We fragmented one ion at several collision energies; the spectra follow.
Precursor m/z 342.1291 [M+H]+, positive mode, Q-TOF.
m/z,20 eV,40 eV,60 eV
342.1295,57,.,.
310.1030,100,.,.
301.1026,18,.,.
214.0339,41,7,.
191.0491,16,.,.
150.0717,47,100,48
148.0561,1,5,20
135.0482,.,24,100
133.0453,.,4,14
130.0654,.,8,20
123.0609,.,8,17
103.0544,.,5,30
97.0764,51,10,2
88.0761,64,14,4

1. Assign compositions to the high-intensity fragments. 310.1030 C14H17FN3O2S+; 301.1026 C13H18FN2O3S+; 214.0339 C9H9FNO2S+; 150.0717 C9H9FN+; 148.0561 C9H7FN+; 133.0453 C9H6F+; 130.0654 C9H8N+; 123.0609 C8H8F+
2. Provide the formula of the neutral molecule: C15H20FN3O3S
3. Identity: 3-{[(6-fluoro-1,2,3,4-tetrahydroisoquinolin-2-yl)sulfonyl](2-methoxyethyl)amino}propanenitrile
4. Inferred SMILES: COCCN(CCC#N)S(=O)(=O)N1CCc2cc(F)ccc2C1
